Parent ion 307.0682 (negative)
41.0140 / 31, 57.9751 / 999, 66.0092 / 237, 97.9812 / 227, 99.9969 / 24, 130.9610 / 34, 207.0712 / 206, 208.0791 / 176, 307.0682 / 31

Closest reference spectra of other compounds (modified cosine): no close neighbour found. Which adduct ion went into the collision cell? [M-H]-. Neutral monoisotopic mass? 308.0766. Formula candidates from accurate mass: C10H14F2N4O3S (0.0 ppm), C9H16ClF3N2O4 (+1.3 ppm), C15H17ClN2OS (+1.5 ppm), C11H18FN2O3PS (-1.6 ppm), C13H16N4OS2 (-3.5 ppm); 33 CHNOPSFCl formulas within 5 ppm. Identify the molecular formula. C13H16N4OS2. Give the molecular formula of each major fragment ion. 97.9812 C2N3S-, 57.9751 CNS-. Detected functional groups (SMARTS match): amide; thioether; benzene ring. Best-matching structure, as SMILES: CCc1cccc(C)c1NC(=O)CSc1nnc(N)s1. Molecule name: 2-[(5-amino-1,3,4-thiadiazol-2-yl)sulfanyl]-N-(2-ethyl-6-methylphenyl)acetamide. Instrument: Orbitrap ID-X. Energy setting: NCE 30.
